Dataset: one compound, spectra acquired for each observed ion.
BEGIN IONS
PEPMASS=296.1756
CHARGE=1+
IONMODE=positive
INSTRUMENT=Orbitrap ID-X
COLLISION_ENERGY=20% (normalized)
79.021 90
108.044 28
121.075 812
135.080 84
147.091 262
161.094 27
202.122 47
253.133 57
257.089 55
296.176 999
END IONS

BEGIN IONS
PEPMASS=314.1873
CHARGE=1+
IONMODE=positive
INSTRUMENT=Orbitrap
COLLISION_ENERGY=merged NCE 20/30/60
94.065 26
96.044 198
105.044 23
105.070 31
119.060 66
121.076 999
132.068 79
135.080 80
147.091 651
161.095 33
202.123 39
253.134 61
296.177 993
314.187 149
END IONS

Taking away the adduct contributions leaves 313.1789 from 296.1756 as [M+H-H2O]+, 313.1800 from 314.1873 as [M+H]+.
FORMULA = C18H23N3O2
FRAGMENTS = from the [M+H]+ precursor, 147.091 C9H11N2+, 135.080 C9H11O+, 132.068 C8H8N2+, 121.076 C7H9N2+, 119.060 C7H7N2+
NAME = 1-(4-METHOXYPHENYL)-2-[4-(PYRIDIN-2-YL)PIPERAZIN-1-YL]ETHAN-1-OL
SMILES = C1CN(c2ccccn2)CCN1CC(O)c1ccc(OC)cc1
